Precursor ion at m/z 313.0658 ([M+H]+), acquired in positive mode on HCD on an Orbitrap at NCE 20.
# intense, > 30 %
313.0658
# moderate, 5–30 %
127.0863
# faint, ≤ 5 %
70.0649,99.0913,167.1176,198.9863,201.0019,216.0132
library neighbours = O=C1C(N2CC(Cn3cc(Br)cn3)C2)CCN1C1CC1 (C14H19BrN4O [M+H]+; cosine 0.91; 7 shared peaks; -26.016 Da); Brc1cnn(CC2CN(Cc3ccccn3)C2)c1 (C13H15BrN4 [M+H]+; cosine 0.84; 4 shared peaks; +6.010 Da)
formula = C12H17BrN4O
groups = lactam, tertiary amine, pyrazole, aryl bromide
smiles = O=C1NCCCC1N1CC(Cn2cc(Br)cn2)C1
